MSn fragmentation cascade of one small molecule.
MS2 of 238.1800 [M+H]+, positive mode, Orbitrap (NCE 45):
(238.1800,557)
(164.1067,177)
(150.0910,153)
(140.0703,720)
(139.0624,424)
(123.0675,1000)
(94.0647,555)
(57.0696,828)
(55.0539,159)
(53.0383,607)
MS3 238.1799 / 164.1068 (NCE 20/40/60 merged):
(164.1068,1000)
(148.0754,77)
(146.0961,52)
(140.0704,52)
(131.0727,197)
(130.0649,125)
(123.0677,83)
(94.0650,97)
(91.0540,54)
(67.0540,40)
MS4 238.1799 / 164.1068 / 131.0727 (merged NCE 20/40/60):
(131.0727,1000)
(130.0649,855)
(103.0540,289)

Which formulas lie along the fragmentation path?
C14H24NO2+, minus C4H10O gives C10H14NO+, minus CH5O gives C9H9N+
Formula: C14H23NO2
How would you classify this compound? Hydropyridines
Structure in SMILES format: Cc1cc(CC(C)CC(C)(C)C)n(O)c(=O)c1
Molecule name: Piroctone
